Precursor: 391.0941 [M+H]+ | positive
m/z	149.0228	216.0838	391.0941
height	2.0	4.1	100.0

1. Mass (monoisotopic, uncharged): 390.0872
2. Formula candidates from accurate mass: C19H19FN2O2S2 (-1.0 ppm), C17H13F3N6S (-1.6 ppm), C15H19ClF4O5 (+2.8 ppm), C12H16F2N8OS2 (+3.0 ppm), C12H17F3N2O9 (-4.6 ppm); 96 CHNOPSFCl formulas within 5 ppm
3. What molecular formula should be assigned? C19H19FN2O2S2
4. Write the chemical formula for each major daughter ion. 216.0838 C13H14NS+
5. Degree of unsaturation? 11
6. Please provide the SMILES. Cc1cccc(-c2nc(C)c(CCNS(=O)(=O)c3ccccc3F)s2)c1
7. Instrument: Orbitrap ID-X
8. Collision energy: NCE 20
